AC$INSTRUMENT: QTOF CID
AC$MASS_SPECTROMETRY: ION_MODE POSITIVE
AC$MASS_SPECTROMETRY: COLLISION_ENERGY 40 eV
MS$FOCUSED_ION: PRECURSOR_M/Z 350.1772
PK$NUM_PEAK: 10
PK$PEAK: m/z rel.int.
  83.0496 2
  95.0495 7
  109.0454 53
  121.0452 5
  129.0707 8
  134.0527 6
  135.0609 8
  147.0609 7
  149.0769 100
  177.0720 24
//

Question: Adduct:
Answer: [M+H]+
Question: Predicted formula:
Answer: C19H24FNO4
Question: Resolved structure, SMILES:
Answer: O=C(O)C(CNC(=O)C1(Cc2ccccc2F)CC1)C1CCOCC1
